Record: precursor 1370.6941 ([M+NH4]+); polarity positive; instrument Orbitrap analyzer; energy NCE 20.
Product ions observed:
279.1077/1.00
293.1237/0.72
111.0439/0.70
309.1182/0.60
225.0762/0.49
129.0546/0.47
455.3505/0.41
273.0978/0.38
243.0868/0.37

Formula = C64H104O30
Name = Helianthoside 2
Smiles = CC1OC(OC2C(OC3CCC4(C)C(CCC5(C)C4CC=C4C6CC(C)(C)CCC6(C(=O)OC6OCC(O)C(O)C6OC6OC(C)C(OC7OC(CO)C(O)C(O)C7O)C(O)C6O)C(O)CC45C)C3(C)C)OC(CO)C(OC3OCC(O)C(O)C3O)C2O)C(O)C(O)C1O
